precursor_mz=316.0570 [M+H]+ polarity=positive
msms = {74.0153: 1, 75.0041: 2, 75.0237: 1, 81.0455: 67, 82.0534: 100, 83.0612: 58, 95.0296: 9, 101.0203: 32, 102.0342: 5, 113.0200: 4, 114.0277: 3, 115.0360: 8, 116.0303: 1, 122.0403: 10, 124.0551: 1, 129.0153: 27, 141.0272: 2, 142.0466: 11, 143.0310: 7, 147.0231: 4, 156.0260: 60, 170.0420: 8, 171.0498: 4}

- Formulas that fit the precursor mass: C12H11F2N3O3S (+2.6 ppm), C11H16ClF2NO3S (-3.3 ppm), C13H14ClNO6 (-3.9 ppm), C10H8F3N7S (-5.3 ppm), C9H15FNO8P (-7.0 ppm); 71 CHNOPSFCl formulas within 10 ppm
- State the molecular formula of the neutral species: C12H11F2N3O3S
- Label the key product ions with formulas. 156.0260 C7H4F2NO+; 83.0612 C4H7N2+; 82.0534 C4H6N2+
- What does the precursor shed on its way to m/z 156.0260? C5H8N2O2S
- Moieties: aniline nitrogen; sulfonamide; benzene ring; pyrazole; aryl fluoride
- Proposed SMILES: Cc1[nH]ncc1S(=O)(=O)N1CCOc2cc(F)c(F)cc21
- Instrument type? Bruker timsTOF Pro 2
- CE: 60 eV
- CCS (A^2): 168.2
